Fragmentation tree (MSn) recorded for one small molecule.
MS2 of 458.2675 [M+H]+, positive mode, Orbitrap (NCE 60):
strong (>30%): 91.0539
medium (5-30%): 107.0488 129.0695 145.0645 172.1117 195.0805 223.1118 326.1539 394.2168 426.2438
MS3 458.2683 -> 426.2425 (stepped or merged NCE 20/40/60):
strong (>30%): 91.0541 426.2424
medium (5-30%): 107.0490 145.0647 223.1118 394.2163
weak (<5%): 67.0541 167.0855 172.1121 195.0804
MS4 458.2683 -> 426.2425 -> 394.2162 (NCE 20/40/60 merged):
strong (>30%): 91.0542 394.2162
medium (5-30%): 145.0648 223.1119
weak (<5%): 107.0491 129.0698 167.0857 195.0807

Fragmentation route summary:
C30H36NO3+ -(CH4O)-> C29H32NO2+ -(CH4O)-> C28H28NO+
Formula	C30H35NO3
Name	(5R,6S)-5-(4-(4-(Dimethoxymethyl)piperidin-1-yl)phenyl)-6-phenyl-5,6,7,8-tetrahydronaphthalen-2-ol
Smiles	C1Cc2cc(O)ccc2C(c2ccc(N3CCC(C(OC)OC)CC3)cc2)C1c1ccccc1
